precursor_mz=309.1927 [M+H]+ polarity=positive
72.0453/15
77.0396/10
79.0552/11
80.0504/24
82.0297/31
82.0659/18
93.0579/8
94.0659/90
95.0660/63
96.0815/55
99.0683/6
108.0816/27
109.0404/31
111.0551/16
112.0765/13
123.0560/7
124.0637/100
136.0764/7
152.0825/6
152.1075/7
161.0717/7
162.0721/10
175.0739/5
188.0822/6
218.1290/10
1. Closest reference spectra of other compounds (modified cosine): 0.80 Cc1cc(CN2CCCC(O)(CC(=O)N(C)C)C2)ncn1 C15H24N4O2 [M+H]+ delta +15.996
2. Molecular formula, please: C15H24N4O3
3. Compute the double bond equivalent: 6
4. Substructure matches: amide, alcohol, methoxy, tertiary amine, piperidine, pyrimidine
5. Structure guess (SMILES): COc1nccc(CN2CCCC(O)(CC(=O)N(C)C)C2)n1
6. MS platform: Bruker timsTOF Pro 2
7. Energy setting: 60 eV
8. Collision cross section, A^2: 174.3
